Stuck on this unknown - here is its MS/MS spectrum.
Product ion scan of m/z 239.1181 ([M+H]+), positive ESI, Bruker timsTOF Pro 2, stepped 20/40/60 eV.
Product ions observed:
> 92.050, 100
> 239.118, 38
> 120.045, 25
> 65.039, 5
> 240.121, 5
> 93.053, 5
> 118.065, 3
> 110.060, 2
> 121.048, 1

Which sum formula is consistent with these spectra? C15H14N2O
Substructures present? amide; benzene ring; pyridine
Elucidated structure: n1c(C)cccc1C(=O)N1CCc2ccccc21
